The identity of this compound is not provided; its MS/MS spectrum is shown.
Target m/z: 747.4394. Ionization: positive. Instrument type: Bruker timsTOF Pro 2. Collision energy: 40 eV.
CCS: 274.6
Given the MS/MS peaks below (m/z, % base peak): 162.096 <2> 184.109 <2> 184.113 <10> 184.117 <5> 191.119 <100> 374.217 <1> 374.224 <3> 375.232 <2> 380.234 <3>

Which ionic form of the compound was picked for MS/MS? [2M+H]+
What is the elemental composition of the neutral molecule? C24H27N3O
What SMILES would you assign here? Cc1[nH]c2ccccc2c1C1=CCN(Cc2cccc(C(=O)N(C)C)c2)CC1
